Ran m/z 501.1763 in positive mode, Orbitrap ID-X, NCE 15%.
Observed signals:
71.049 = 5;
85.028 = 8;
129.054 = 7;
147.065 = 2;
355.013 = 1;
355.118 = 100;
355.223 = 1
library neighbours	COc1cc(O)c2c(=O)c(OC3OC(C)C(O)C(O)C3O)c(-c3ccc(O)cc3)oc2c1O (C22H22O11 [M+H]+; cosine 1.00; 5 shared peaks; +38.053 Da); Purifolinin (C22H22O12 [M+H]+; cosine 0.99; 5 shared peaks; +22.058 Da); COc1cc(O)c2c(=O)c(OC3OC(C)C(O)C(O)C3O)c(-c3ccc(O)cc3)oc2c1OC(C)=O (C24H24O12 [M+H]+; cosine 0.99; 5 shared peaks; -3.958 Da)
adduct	[M+H]+
formula	C26H28O10
precursor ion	C26H29O10+
class	Flavonoids
np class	Shikimates and Phenylpropanoids / Flavonoids
groups	phenol, alcohol, glycoside, benzene ring, prenyl
name	Baohuoside II
smiles	CC(C)=CCc1c(O)cc(O)c2c(=O)c(OC3OC(C)C(O)C(O)C3O)c(-c3ccc(O)cc3)oc12
main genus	Epimedium
